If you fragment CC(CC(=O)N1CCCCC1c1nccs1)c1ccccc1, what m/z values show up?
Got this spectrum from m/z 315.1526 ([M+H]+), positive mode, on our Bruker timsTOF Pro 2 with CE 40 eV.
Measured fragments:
abundant (above 30% of base peak): 84.082	86.007	105.071 | less abundant (5-30%): 91.055	152.054 | low abundance (below 5%): 77.040	79.055	103.055	169.080
